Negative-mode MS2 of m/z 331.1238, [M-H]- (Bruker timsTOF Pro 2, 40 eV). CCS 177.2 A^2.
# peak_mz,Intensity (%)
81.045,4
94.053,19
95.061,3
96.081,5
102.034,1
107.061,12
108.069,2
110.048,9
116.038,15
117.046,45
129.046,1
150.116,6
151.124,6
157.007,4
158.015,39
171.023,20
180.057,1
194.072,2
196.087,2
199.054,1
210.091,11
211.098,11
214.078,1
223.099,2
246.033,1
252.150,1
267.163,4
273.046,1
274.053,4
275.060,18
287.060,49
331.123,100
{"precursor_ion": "C16H19N4O2S-", "formula": "C16H20N4O2S", "smiles": "n1(CC(C)C)nc(C)c(S(=O)(=O)Nc2ccccc2C#N)c1C"}
